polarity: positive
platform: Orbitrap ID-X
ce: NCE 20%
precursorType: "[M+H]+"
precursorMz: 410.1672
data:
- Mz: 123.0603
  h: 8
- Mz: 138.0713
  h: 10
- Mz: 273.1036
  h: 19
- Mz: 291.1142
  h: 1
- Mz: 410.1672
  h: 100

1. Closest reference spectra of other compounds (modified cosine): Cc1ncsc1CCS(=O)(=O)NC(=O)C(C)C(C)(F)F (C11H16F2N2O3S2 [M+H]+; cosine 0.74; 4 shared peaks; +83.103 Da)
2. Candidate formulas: C28H24ClN (+0.5 ppm), C23H21F2N3O2 (-0.6 ppm), C11H30ClFN7O2PS (+1.8 ppm), C18H19N9O3 (-2.8 ppm), C15H29Cl2N7S (+4.2 ppm); 67 CHNOPSFCl formulas within 5 ppm
3. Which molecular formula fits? C23H21F2N3O2
4. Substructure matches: amide, benzene ring, pyridine, aryl fluoride
5. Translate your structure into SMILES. Cc1cc(CNC(=O)c2cncc(C(=O)NCc3ccc(F)c(C)c3)c2)ccc1F
